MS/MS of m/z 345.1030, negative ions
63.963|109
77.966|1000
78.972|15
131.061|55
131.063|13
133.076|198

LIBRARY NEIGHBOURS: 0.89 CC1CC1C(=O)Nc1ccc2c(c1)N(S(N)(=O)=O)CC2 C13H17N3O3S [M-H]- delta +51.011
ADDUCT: [M-H]-
CANDIDATE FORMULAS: C16H18N4O3S (+0.9 ppm), C10H21Cl2FN6O2 (+4.5 ppm), C23H19ClO (-6.3 ppm); 89 CHNOPSFCl formulas within 10 ppm
FORMULA: C16H18N4O3S
FRAGMENTS: 133.076 C8H9N2-; 131.061 C8H7N2-; 77.966 NO2S-; 63.963 O2S-
SMILES: NS(=O)(=O)N1CCc2ccc(NC(=O)CCc3ccncc3)cc21
INSTRUMENT: Bruker timsTOF Pro 2
COLLISION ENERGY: 60 eV
CCS: 178.4
